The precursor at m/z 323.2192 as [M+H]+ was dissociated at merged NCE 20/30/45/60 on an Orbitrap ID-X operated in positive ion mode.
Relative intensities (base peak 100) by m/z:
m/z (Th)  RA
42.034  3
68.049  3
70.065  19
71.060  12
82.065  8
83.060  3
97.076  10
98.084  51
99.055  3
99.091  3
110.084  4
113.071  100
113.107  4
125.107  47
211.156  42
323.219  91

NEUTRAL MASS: 322.2117
PRECURSOR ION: C15H27N6O2+
FRAGMENTS: 211.156 C10H19N4O+; 125.107 C7H13N2+; 113.071 C5H9N2O+; 98.084 C5H10N2+; 97.076 C5H9N2+; 82.065 C5H8N+; 71.060 C3H7N2+; 70.065 C4H8N+
FORMULA: C15H26N6O2
RDBE: 6
GROUPS: tertiary amine, urea, piperazine
SMILES: CC(C)c1nc(CN2CCN(CCN3CCNC3=O)CC2)no1
